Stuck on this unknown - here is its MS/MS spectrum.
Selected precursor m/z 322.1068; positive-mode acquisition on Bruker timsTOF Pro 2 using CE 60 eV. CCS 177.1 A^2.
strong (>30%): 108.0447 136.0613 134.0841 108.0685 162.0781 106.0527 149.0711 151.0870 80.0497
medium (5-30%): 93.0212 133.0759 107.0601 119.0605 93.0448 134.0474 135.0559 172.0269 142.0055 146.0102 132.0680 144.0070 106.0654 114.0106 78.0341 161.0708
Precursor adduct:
[M+H]+
What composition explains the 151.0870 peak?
C8H11N2O+
Formula:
C14H16ClN5O2
Degree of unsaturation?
9
Notes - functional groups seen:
methoxy; aniline nitrogen; pyridine; piperazine; aryl chloride
Top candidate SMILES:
COc1ccc(N2CCN(c3cn[nH]c(=O)c3Cl)CC2)nc1
